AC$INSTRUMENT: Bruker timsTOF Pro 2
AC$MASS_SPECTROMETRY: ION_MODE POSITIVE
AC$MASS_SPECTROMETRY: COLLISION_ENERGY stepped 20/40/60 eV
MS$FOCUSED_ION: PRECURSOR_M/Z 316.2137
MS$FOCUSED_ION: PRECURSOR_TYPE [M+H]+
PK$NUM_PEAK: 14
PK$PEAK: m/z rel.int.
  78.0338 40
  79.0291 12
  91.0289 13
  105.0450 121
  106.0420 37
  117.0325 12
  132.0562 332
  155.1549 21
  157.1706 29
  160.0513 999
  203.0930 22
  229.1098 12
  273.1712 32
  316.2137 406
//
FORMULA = C17H25N5O
SMILES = Cc1[nH]nc2ncc(C(=O)N3CCN(CCC(C)C)CC3)cc12
